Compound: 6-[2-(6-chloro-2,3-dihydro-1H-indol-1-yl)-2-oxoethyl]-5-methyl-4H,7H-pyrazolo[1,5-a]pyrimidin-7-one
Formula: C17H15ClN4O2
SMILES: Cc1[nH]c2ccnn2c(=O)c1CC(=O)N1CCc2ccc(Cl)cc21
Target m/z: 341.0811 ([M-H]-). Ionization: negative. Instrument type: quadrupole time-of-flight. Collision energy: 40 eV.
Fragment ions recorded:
- Intermediate (5–30 %): 132.045 [C8H6NO-] 152.029 [C8H7ClN-]
- Dominant (> 30 %): 160.052 [C8H6N3O-] 188.048
CCS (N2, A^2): 180.1
